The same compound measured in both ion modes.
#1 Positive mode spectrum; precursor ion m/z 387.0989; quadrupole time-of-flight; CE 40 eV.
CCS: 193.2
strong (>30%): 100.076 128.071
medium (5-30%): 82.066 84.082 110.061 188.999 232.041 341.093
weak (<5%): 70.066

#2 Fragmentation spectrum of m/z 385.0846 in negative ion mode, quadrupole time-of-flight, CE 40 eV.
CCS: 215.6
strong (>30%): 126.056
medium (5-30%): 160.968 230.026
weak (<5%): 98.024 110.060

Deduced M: 386.0916 from 387.0989 as [M+H]+, 386.0919 from 385.0846 as [M-H]-.
Question: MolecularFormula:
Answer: C16H20Cl2N4O3
Question: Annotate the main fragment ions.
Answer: from the [M+H]+ precursor, 128.071 C6H10NO2+, 110.061 C6H8NO+, 100.076 C5H10NO+, 84.082 C5H10N+, 82.066 C5H8N+
Question: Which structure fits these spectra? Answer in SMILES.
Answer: O=C(O)C1CCCN1CC(=O)N1CCN(c2ncc(Cl)cc2Cl)CC1
